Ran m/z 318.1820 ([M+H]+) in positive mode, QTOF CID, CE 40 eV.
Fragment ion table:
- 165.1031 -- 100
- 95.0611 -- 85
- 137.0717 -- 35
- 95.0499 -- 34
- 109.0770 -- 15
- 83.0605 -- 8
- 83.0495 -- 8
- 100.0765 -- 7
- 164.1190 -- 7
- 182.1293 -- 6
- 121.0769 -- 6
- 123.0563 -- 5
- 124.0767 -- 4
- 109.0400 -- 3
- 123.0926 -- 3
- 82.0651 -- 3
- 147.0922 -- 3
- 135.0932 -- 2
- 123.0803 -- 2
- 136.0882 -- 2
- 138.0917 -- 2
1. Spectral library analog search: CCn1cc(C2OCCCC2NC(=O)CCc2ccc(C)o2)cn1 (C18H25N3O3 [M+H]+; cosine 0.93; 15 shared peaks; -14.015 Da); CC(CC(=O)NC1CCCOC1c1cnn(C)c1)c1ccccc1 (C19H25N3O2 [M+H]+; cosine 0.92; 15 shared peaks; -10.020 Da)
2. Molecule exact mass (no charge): 317.1739
3. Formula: C17H23N3O3
4. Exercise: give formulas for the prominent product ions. 165.1031 C9H13N2O+; 137.0717 C7H9N2O+; 109.0770 C6H9N2+; 100.0765 C5H10NO+; 95.0611 C5H7N2+; 95.0499 C6H7O+; 83.0605 C4H7N2+; 83.0495 C5H7O+
5. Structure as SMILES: Cc1ccc(CCC(=O)NC2CCCOC2c2cnn(C)c2)o1
